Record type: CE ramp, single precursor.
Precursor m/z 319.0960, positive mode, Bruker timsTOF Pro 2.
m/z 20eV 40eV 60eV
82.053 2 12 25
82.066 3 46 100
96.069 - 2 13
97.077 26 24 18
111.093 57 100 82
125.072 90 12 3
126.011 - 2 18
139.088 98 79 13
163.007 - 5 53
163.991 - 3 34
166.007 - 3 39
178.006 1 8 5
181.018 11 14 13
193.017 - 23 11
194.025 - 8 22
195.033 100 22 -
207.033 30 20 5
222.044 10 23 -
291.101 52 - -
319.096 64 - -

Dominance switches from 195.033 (C9H8ClN2O+) to 82.066 (C5H8N+) across the collision energy range.
ADDUCT: [M+H]+
FRAGMENTS: 291.101 C14H16ClN4O+; 222.044 C10H9ClN3O+; 207.033 C10H8ClN2O+; 195.033 C9H8ClN2O+; 193.017 C9H6ClN2O+; 181.018 C8H6ClN2O+; 163.991 C8H3ClNO+; 163.007 C8H4ClN2+
FORMULA: C15H15ClN4O2
SMILES: O=C1CN(Cc2nc3ccc(Cl)cc3c(=O)[nH]2)CC2(CC2)N1
NAME: 6-chloro-2-({5-oxo-4,7-diazaspiro[2.5]octan-7-yl}methyl)-3,4-dihydroquinazolin-4-one
